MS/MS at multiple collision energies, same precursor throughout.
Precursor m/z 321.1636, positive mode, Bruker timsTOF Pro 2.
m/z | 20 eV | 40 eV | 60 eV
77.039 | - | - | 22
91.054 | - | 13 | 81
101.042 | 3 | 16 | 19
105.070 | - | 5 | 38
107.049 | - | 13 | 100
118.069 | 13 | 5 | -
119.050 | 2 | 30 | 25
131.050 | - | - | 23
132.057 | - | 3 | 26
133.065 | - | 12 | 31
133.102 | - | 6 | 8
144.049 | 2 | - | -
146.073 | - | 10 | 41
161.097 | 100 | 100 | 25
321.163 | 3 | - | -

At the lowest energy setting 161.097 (C11H13O+) is the base peak; at the highest, 107.049 (C7H7O+) is.
Adduct	[M+H]+
Fragments	161.097 C11H13O+, 146.073 C10H10O+, 133.065 C9H9O+, 132.057 C9H8O+, 131.050 C9H7O+, 119.050 C8H7O+, 118.069 C5H12NS+, 107.049 C7H7O+
Formula	C17H24N2O2S
Smiles	c12ccccc1OC(C)(C)CC2NC(=O)NC1CCSCC1
